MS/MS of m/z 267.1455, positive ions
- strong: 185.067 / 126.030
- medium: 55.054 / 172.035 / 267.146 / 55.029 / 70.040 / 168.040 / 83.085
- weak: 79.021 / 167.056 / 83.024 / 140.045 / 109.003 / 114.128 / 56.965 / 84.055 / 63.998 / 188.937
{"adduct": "[M+H]+", "formula": "C12H18N4O3", "fragments": "185.067 C6H9N4O3+, 168.040 C6H6N3O3+, 126.030 C4H4N3O2+, 83.085 C6H11+, 55.054 C4H7+", "smiles": "CN(C(=O)c1[nH]c(=O)[nH]c(=O)c1N)C1CCCCC1", "instrument": "Orbitrap ID-X", "collision_energy": "stepped or merged NCE 15/20/60"}
